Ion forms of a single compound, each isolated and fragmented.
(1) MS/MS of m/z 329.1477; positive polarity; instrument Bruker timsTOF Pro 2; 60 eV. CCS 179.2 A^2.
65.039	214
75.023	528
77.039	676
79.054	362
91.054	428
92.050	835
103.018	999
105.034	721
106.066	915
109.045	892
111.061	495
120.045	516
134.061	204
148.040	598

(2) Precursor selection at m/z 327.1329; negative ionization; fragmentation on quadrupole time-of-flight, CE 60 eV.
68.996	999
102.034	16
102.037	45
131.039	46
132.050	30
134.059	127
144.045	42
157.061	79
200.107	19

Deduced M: 328.1404 from 329.1477 as [M+H]+; 328.1402 from 327.1329 as [M-H]-.
- Formula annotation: C16H19F3N2O2
- Note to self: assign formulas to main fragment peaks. from the [M-H]- precursor, 144.045 C9H6NO-; 134.059 C8H8NO-; 68.996 CF3-
- Structure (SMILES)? CNC(=O)c1cccc(C(=O)NC2(C(F)(F)F)CCCCC2)c1
